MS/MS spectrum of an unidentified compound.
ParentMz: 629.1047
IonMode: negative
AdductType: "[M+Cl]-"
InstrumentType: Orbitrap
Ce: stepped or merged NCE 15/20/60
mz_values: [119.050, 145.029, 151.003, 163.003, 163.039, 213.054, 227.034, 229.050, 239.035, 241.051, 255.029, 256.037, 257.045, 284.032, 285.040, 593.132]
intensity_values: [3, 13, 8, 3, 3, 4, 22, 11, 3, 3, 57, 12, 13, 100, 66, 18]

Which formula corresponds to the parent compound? C30H26O13
Compound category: Flavonoids / Flavonoid glycosides
Best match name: Tiliroside
Inferred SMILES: O=C(C=Cc1ccc(O)cc1)OCC1OC(Oc2c(-c3ccc(O)cc3)oc3cc(O)cc(O)c3c2=O)C(O)C(O)C1O
Source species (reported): Quercus ilex, Phlomoides spectabilis, Pteridium aquilinum, Platanus orientalis and others
